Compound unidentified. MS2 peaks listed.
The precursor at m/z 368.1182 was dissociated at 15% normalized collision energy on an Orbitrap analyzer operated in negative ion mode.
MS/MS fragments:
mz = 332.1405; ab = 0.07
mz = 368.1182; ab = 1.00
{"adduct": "[M+Cl]-", "neutral_mass": "333.1489", "precursor_ion": "C17H20ClFN3O3-", "formula": "C17H20FN3O3", "rdbe": "9", "groups": "amide; alcohol; benzene ring; aryl fluoride", "smiles": "Cc1noc(C2CC(O)C(CNC(=O)Cc3ccc(F)cc3)C2)n1"}
